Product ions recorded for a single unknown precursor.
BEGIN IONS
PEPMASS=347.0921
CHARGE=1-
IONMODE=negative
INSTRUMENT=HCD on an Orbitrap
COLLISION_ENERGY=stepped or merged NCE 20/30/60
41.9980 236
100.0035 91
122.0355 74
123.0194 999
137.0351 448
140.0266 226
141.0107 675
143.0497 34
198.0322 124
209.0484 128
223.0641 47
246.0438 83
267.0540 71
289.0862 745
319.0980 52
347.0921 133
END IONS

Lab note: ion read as [M-H]-, so M = 347.0921 + 1.0073 = 348.0994 Da.
Elemental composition C16H17ClN4O3 (+1.3 ppm, RDBE 10), picked from 52 formulas within 5 ppm.
Given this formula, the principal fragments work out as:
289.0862 C14H14ClN4O-, loss of C2H2O2
209.0484 C10H10ClN2O-, loss of C6H6N2O2
198.0322 C9H9ClNO2-, loss of C7H7N3O
141.0107 C7H6ClO-, loss of C9H10N4O2
140.0266 C7H7ClN-, loss of C9H9N3O3
123.0194 C5H3N2O2-, loss of C11H13ClN2O
41.9980 CNO-, loss of C15H16ClN3O2; cyanate
Putative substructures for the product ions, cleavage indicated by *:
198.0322 *NC(=O)COc1ccc(Cl)c(C)c1
141.0107 *Oc1ccc(Cl)c(C)c1
In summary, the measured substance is Cc1cc(OCC(=O)NCCNC(=O)c2cnccn2)ccc1Cl, of composition C16H17ClN4O3.
